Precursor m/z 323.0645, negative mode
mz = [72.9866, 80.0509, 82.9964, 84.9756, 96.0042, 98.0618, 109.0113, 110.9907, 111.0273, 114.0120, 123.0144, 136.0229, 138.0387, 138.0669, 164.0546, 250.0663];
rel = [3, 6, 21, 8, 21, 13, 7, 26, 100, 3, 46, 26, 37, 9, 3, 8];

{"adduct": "[M-H]-", "neutral_mass": "324.0715", "formula": "C13H16N4O2S2", "precursor_ion": "C13H15N4O2S2-", "fragments": "138.0387 C7H8NS-; 136.0229 C7H6NS-; 123.0144 C6H5NS-; 111.0273 C6H7S-; 110.9907 C5H3OS-", "rdbe": "8", "smiles": "C(=O)(Nc1nnc(C)s1)N1CC(C)OC(c2ccsc2)C1", "instrument": "Bruker timsTOF Pro 2", "collision_energy": "60 eV", "ccs": "181.2"}
